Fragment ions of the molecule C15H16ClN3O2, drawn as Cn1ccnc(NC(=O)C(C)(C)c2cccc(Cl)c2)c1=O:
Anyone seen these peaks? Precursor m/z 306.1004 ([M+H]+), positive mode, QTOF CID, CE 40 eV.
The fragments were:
153.047 (78, C9H10Cl+), 126.067 (27, C5H8N3O+), 125.016 (100, C7H6Cl+), 113.015 (3, C6H6Cl+), 98.072 (3, C4H8N3+)
